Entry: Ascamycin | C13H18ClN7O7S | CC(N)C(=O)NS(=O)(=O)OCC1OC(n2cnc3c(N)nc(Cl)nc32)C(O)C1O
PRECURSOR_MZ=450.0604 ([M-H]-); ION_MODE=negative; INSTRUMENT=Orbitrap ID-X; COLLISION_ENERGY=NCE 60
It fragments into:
strong (>30%): 167.0122 77.9649 [NO2S-]
medium (5-30%): 168.0073 96.9594 [HO4S-] 87.0557 [C3H7N2O-] 95.9754 [H2NO3S-]
weak (<5%): 149.9857 [C6HClN3-] 132.0308 105.9961 [C2H4NO2S-] 64.9696 [HO2S-]
